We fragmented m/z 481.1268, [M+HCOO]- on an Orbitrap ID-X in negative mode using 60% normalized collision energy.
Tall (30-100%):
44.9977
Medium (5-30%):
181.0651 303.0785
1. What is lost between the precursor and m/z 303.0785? C6H10O6
2. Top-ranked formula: C22H25ClO7
3. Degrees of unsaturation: 10
4. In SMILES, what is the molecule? CCOc1ccc(Cc2cc(C34OCC(CO)(O3)C(O)C(O)C4O)ccc2Cl)cc1
5. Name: Ertugliflozin
